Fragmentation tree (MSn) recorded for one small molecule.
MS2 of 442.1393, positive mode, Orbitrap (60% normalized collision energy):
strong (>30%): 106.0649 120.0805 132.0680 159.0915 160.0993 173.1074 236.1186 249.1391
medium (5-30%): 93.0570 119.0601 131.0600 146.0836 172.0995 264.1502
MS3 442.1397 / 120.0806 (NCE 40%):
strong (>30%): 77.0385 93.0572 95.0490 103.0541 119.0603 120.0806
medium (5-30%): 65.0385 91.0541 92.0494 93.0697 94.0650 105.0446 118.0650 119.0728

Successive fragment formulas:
C23H22F2N3O2S+, minus C15H12F2N2O2S gives C8H10N+
Precursor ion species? [M+H]+. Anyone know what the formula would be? C23H21F2N3O2S. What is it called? N-{2-[2-(1-ETHYL-1H-1,3-BENZODIAZOL-2-YL)ETHYL]PHENYL}-2,5-DIFLUOROBENZENE-1-SULFONAMIDE. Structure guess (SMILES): CCn1c(CCc2ccccc2NS(=O)(=O)c2cc(F)ccc2F)nc2ccccc21.
